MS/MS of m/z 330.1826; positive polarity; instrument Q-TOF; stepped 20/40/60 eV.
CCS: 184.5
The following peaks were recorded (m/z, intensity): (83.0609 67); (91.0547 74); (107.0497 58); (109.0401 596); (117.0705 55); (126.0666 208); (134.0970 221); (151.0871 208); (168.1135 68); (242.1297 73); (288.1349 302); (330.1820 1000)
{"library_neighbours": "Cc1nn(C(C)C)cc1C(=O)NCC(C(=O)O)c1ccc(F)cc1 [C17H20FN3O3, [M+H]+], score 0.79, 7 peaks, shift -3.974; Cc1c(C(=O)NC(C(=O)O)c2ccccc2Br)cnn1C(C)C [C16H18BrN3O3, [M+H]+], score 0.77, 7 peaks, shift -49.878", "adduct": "[M+H]+", "formula": "C18H23N3O3", "fragments": "288.1349 C15H18N3O3+, 242.1297 C14H16N3O+, 168.1135 C8H14N3O+, 151.0871 C8H11N2O+, 134.0970 C9H12N+, 126.0666 C5H8N3O+, 109.0401 C5H5N2O+, 91.0547 C7H7+", "smiles": "CCC(NC(=O)c1cnn(C(C)C)c1C)(C(=O)O)c1ccccc1"}
